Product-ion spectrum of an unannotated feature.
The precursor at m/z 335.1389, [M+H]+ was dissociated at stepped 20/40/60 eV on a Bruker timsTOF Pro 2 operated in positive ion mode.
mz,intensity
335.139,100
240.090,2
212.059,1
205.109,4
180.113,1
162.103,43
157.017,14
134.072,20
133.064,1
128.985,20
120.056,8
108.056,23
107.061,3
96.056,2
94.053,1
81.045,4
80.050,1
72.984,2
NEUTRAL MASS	334.1309
PRECURSOR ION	C15H20ClN6O+
FRAGMENTS	205.109 C10H13N4O+, 162.103 C9H12N3+, 157.017 C6H6ClN2O+, 134.072 C7H8N3+, 128.985 C4H2ClN2O+, 120.056 C6H6N3+, 108.056 C5H6N3+, 81.045 C4H5N2+
FORMULA	C15H19ClN6O
RDBE	9
GROUPS	amide, aniline nitrogen, piperidine, pyrazole, aryl chloride
SMILES	C1(NC(=O)c2c(Cl)cnn2CC)CCCN(c2cccnn2)C1
